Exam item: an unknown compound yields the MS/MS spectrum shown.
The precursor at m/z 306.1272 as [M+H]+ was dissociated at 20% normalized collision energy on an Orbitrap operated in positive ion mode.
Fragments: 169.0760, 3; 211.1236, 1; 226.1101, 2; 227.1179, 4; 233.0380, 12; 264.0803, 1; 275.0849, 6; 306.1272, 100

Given [M+H]+, one obtains M = 306.1272 - 1.0073 = 305.1199 Da.
20 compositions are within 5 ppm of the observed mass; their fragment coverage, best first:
C15H19N3O2S +0.4 ppm, 96%
C7H21ClFN7OS -0.5 ppm, 85%
C13H13F2N7 -0.4 ppm, 77%
C15H16F5N -1.2 ppm, 66%
Fragment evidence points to C15H19N3O2S; deviation +0.4 ppm, 8 rings plus double bonds.
Reading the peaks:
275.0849 C14H15N2O2S+, loss of methylamine (CH5N)
233.0380 C11H9N2O2S+, loss of C4H11N
169.0760 C11H9N2+, loss of C4H11NO2S
Solution: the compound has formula C15H19N3O2S and SMILES CNS(=O)(=O)c1cccnc1Nc1cccc(C(C)C)c1.
Which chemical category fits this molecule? Pyridinesulfonamides
